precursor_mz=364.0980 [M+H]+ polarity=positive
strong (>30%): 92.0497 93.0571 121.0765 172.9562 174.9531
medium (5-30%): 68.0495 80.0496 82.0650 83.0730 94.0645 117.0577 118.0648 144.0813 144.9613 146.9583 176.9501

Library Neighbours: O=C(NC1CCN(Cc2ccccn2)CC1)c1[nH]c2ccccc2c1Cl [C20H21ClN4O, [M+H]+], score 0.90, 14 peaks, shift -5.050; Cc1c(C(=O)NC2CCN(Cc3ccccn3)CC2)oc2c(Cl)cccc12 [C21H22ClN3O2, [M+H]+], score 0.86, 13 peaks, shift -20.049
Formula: C18H19Cl2N3O
Fragments: 172.9562 C7H3Cl2O+, 144.9613 C6H3Cl2+, 144.0813 C10H10N+, 121.0765 C7H9N2+, 94.0645 C6H8N+, 93.0571 C6H7N+, 92.0497 C6H6N+, 68.0495 C4H6N+
Smiles: n1ccccc1CN1CCC(NC(=O)c2ccc(Cl)cc2Cl)CC1
Instrument: Bruker timsTOF Pro 2
Collision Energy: 60 eV
Ccs: 186.8
